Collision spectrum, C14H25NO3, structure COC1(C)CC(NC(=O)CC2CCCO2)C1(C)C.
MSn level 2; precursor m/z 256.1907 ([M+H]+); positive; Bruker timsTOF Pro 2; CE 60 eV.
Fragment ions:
(65.039) 23, (67.054) 100, (71.049) 22, (77.039) 49, (79.054) 30, (91.054) 32, (93.070) 36, (95.086) 47
Collision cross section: 164.8
